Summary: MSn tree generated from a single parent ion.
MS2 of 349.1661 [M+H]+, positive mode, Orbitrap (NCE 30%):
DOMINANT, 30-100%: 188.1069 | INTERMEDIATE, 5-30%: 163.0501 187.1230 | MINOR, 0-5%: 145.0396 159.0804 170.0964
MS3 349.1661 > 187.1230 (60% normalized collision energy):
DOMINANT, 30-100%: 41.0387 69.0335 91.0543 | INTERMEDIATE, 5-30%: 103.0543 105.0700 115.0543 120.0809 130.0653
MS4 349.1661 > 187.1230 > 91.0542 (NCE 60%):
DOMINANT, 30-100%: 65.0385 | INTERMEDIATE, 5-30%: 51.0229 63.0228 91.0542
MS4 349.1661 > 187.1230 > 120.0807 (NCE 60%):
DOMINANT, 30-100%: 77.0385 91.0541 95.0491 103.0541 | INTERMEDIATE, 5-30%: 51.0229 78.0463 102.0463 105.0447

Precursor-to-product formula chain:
C20H21N4O2+ -(C8H6N2O2)-> C12H15N2+ -(C5H8N2)-> C7H7+
C20H21N4O2+ -(C8H6N2O2)-> C12H15N2+ -(C4H5N)-> C8H10N+
Which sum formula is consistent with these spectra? C20H20N4O2
Inferred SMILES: O=C(NC(CN1CCCC1=O)c1ccccc1)c1cccc2cn[nH]c12
